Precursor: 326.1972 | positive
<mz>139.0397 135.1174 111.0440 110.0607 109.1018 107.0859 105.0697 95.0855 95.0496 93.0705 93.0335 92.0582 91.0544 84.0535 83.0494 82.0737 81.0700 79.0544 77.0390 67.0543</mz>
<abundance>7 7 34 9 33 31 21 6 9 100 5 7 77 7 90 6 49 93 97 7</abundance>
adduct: [M+H]+
candidate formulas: C17H27NO5 (+3.1 ppm), C15H32FNOS2 (-3.1 ppm), C12H25F2N5O3 (-8.1 ppm); 19 CHNOPSFCl formulas within 10 ppm
formula: C17H27NO5
smiles: O=C(NC1CCOC2(CCCCC2)C1)C1=CC(O)C(O)C(O)C1
instrument: Bruker timsTOF Pro 2
collision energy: 60 eV
ccs: 182.0
